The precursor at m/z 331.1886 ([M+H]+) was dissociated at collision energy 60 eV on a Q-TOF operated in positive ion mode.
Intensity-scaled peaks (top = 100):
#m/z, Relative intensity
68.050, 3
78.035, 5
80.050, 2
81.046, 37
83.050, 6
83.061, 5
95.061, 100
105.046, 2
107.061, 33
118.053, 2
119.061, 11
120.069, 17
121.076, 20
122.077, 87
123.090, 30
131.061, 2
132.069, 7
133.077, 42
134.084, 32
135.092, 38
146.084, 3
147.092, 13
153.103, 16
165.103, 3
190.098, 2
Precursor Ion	C16H23N6O2+
Fragments	135.092 C8H11N2+; 133.077 C8H9N2+; 107.061 C6H7N2+; 95.061 C5H7N2+; 81.046 C4H5N2+
Formula	C16H22N6O2
Rdbe	9
Groups	amide; aniline nitrogen; imidazole; pyrimidine
Smiles	CNc1nc(C)cc(C(=O)NCC2CCOC2c2nccn2C)n1
